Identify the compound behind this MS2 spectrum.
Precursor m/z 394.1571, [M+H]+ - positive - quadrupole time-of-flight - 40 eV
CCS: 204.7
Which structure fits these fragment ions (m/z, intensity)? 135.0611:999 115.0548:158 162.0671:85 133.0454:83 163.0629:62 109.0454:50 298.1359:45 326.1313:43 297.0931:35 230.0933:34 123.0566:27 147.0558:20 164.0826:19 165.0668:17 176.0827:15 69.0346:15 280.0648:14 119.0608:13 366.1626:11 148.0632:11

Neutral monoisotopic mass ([M+H]+): 394.1571 - 1.0073 = 393.1498 Da
Elemental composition C22H20FN3O3 (+2.4 ppm, RDBE 14), picked from 119 formulas within 10 ppm.
Explaining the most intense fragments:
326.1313 C18H17FN3O2+, loss of C4H4O
135.0611 C9H8F+, loss of C13H13N3O3
133.0454 C9H6F+, loss of C13H15N3O3
109.0454 C7H6F+, loss of C15H15N3O3; fluorobenzyl
Compound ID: N-{4-[(5-cyclopropyl-1,2,4-oxadiazol-3-yl)methoxy]phenyl}-1-(4-fluorophenyl)cyclopropane-1-carboxamide; molecular formula C22H20FN3O3; SMILES Fc1ccc(C2(C(=O)Nc3ccc(OCc4noc(C5CC5)n4)cc3)CC2)cc1
